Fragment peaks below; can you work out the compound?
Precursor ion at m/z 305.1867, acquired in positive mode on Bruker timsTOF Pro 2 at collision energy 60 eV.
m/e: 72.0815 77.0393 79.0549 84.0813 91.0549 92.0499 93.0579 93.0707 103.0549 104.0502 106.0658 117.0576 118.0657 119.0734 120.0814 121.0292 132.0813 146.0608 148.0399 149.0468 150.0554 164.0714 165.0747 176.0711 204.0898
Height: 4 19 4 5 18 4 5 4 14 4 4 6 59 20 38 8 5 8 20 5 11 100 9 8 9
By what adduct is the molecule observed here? [M+H]+
Formula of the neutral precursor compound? C17H24N2O3
Q: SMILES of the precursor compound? CCN1CCN(c2ccc(C(=O)OC3CCOC3)cc2)CC1
What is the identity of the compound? oxolan-3-yl 4-(4-ethylpiperazin-1-yl)benzoate
